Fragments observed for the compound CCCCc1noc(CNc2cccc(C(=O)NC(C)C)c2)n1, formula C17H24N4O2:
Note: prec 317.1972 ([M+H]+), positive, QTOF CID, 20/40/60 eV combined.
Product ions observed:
258.1245   35% C14H16N3O2+; 191.1187   100% C11H15N2O+; 149.0714   29% C8H9N2O+; 131.0608   10% C8H7N2+; 106.0654   29% C7H8N+; 104.0497   8% C7H6N+
Ion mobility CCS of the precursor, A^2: 176.5
